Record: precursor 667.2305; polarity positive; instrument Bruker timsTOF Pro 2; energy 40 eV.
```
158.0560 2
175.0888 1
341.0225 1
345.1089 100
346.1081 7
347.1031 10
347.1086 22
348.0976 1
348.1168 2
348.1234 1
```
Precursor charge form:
[2M+Na]+
Monoisotopic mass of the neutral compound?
322.1197
Formula:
C15H19ClN4O2
Any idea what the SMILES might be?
O=c1[nH]c(C)cc(C)c1CNC(=O)Cn1nc(C)c(Cl)c1C
What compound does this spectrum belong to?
2-(4-chloro-3,5-dimethyl-1H-pyrazol-1-yl)-N-[(4,6-dimethyl-2-oxo-1,2-dihydropyridin-3-yl)methyl]acetamide
